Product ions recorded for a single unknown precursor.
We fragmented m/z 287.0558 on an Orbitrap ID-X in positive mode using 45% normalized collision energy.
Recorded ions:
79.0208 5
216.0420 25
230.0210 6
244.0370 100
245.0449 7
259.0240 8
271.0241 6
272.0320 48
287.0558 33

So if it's [M+H-H2O]+, the molecule itself is 287.0558 + 17.0033 = 304.0591 Da.
35 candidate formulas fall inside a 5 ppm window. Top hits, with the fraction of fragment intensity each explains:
C10H9N8O2P +1.6 ppm, 82%
C7H14ClFN4O6 +1.6 ppm, 82%
C11H8F4N4O2 +2.5 ppm, 85%
C15H12O7 +2.6 ppm, 97%
C13H14F2O4S +3.3 ppm, 97%
Fragment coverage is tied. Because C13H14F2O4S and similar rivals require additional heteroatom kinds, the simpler C15H12O7 is chosen (+2.6 ppm; RDBE 10).
Consistent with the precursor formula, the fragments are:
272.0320 C14H8O6+, loss of a methyl radical (CH3)
259.0240 C13H7O6+, loss of ethylene (C2H4)
245.0449 C13H9O5+, loss of C2H2O
244.0370 C13H8O5+, loss of C2H3O
216.0420 C12H8O4+, loss of C3H3O2
Substructures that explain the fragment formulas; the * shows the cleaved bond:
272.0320 *c1cc2oc3c(c(=O)c2c(C(=O)O)c1O)COC(C)=C3
259.0240 *C1=Cc2oc3cc(*)c(O)c(C(=O)O)c3c(=O)c2CO1
Structure: COc1cc2oc3c(c(=O)c2c(C(=O)O)c1O)COC(C)=C3 (C15H12O7).
